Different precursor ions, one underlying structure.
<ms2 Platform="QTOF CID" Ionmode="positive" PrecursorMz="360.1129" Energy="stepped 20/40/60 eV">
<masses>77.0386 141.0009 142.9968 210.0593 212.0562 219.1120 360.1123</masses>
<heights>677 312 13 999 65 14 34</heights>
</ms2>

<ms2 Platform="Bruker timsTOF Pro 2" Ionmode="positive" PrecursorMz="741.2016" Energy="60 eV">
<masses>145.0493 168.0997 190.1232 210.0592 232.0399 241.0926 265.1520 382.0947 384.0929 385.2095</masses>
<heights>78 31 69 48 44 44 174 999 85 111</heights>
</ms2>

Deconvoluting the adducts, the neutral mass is 359.1056 from 360.1129 as [M+H]+, 359.1062 from 741.2016 as [2M+Na]+.
FORMULA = C16H17N5O3S
FRAGMENTS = from the [2M+Na]+ precursor, 382.0947 C16H17N5NaO3S+
SMILES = Cc1cc(-c2noc(C3CCCN3S(=O)(=O)c3ccccc3)n2)n[nH]1
